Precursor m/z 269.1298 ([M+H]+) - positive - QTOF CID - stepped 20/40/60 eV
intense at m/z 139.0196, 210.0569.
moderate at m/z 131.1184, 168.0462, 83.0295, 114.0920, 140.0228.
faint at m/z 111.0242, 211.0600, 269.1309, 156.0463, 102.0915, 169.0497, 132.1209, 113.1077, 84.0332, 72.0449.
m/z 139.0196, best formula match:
C7H4FO2+
Composition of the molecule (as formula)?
C13H17FN2O3
Predicted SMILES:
CCCNC(=O)CCNC(=O)c1c(O)cccc1F
